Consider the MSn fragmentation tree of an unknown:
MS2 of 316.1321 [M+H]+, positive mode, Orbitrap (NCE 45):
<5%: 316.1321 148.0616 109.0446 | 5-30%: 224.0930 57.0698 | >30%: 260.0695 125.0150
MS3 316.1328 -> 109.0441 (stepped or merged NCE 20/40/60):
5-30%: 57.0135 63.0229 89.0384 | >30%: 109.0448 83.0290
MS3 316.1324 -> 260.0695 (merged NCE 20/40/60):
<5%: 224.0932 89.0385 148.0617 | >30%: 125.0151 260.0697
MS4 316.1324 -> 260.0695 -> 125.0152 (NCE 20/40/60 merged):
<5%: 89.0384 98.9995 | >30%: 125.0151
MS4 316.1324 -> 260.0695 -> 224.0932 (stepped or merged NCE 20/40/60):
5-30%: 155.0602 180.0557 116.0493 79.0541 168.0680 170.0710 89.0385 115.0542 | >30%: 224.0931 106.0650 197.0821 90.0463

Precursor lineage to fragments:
C16H19ClN5+ -(C4H8)-> C12H11ClN5+ -(C5H5N5)-> C7H6Cl+
C16H19ClN5+ -(C4H8)-> C12H11ClN5+ -(ClH)-> C12H10N5+
{"formula": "C16H18ClN5", "smiles": "CCC(C)Nc1ncnc2c1cnn2Cc1ccc(Cl)cc1"}
